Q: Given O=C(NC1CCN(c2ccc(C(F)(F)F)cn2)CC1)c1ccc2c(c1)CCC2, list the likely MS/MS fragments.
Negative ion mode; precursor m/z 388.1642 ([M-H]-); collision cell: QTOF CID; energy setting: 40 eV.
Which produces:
117.071/3% <C9H9->
159.081/64% <C11H11O->
160.078/11% <C10H10NO->
161.033/22% <C6H4F3N2->
174.100/3%
186.093/5% <C12H12NO->
214.057/11%
214.124/100% <C14H16NO->
388.166/53% <C21H21F3N3O->
